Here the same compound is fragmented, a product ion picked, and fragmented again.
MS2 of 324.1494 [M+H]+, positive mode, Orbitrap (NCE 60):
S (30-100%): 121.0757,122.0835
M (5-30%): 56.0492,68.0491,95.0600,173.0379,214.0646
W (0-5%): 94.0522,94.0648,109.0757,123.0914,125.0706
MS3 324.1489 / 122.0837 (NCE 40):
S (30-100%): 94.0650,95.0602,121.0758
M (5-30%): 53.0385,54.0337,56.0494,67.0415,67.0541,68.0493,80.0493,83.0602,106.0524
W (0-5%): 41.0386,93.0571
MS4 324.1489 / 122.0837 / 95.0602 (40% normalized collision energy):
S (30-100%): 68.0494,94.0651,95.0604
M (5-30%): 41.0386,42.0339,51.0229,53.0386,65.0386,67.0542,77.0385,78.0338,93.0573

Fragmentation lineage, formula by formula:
C14H22N5O2S+, minus C7H12N3O2S gives C7H10N2+, minus C2H3 gives C5H7N2+
{"formula": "C14H21N5O2S", "name": "1,3,5-trimethyl-4-({3-[(4-methyl-1H-pyrazol-1-yl)methyl]azetidin-1-yl}sulfonyl)-1H-pyrazole", "smiles": "Cc1cnn(CC2CN(S(=O)(=O)c3c(C)nn(C)c3C)C2)c1"}
